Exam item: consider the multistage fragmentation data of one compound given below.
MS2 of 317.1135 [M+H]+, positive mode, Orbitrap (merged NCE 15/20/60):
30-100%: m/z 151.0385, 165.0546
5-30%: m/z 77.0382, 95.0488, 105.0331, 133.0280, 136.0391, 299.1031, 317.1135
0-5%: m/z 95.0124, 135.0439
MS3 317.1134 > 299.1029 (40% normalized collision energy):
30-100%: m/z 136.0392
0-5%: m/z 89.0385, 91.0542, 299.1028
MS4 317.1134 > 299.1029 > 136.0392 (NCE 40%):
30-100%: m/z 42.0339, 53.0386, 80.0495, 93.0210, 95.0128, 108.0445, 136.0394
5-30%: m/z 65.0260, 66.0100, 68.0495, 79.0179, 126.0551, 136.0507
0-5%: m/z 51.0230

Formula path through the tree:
C16H17N2O5+ -(H2O)-> C16H15N2O4+ -(C9H9NO2)-> C7H6NO2+
{"formula": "C16H16N2O5", "smiles": "COc1ccc(C(=O)NCc2ccc(OC)c(C(=O)O)c2)cn1"}
